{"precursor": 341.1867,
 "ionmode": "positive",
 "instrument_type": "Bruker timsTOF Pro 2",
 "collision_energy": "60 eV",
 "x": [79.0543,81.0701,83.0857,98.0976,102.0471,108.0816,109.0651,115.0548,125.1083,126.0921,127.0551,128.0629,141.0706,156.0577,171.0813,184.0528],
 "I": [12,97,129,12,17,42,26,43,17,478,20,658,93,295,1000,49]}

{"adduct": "[M+H]+", "formula": "C20H24N2O3", "smiles": "COc1ccc2cccc(CC(=O)NC3CCCC(C(N)=O)C3)c2c1"}
